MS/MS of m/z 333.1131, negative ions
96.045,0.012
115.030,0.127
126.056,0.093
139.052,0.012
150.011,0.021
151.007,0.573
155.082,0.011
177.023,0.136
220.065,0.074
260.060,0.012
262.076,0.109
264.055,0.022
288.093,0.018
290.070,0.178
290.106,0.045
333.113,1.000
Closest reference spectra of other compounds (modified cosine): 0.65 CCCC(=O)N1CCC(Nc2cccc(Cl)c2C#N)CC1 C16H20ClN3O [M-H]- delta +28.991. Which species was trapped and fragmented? [M-H]-. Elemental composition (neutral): C16H19ClN4O2. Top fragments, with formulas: 290.106 C15H17ClN3O-; 290.070 C14H13ClN3O2-; 262.076 C13H13ClN3O-; 220.065 C11H11ClN3-; 177.023 C9H6ClN2-; 151.007 C7H4ClN2-; 126.056 C6H8NO2-; 115.030 C7H3N2-. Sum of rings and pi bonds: 9. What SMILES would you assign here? N#Cc1ccc(N2CCN(C3(C(N)=O)CCOC3)CC2)cc1Cl. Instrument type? Bruker timsTOF Pro 2. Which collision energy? 20/40/60 eV combined. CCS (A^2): 181.3.
